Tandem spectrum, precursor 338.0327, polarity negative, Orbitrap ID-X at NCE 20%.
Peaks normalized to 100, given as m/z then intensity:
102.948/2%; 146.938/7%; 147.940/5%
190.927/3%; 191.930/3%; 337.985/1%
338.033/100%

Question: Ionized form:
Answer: [M-H]-
Question: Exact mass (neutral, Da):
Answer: 339.0411
Question: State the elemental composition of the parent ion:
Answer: C12H14F2NO4S2-
Question: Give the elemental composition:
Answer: C12H15F2NO4S2
Question: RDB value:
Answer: 5
Question: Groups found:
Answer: amide, sulfonamide, thiophene
Question: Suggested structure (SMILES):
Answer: Cc1ccsc1S(=O)(=O)NC(=O)C(F)(F)C1CCOCC1
